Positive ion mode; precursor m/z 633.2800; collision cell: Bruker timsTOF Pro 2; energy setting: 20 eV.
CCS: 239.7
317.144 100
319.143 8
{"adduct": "[2M+H]+", "neutral_mass": "316.1358", "formula": "C16H20N4OS"}
